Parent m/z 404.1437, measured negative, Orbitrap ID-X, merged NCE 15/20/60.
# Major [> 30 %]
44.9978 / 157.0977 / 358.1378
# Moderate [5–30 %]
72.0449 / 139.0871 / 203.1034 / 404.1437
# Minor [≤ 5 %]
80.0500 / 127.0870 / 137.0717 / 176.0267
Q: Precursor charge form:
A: [M+HCOO]-
Q: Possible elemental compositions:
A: C16H20F3N3O3 (-0.5 ppm), C11H26FN5O3S2 (-1.7 ppm), C11H21ClF3N7O (+1.9 ppm), C12H30N3O3PS2 (-3.1 ppm), C13H21F4N3O4 (-3.7 ppm); 37 CHNOPSFCl formulas within 5 ppm
Q: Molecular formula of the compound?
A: C16H20F3N3O3
Q: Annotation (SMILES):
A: CNC(=O)CC1CN(C(=O)NCc2cccc(C(F)(F)F)c2)CC1O
